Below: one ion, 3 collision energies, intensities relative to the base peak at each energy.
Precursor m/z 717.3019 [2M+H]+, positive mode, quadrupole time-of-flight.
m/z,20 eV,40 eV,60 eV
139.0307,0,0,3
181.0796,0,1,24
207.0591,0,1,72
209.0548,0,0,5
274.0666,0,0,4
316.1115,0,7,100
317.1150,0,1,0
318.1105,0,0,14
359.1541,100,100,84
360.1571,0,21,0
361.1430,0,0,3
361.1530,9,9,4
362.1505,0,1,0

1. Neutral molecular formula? C18H22N4O2S
2. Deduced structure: CC(C)c1nn(C)c2sc(C(=O)Nc3ccc(OCCN)cc3)cc12
